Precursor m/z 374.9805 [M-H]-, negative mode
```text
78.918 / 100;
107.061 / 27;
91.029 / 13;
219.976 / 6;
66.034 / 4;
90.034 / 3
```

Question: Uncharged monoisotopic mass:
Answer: 375.9881
Question: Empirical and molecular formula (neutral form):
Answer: C16H13BrN2O2S
Question: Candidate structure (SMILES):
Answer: Cc1cccc(NS(=O)(=O)c2ccc(Br)c3ccccc23)n1
Question: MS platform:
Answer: Orbitrap ID-X
Question: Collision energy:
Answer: NCE 60
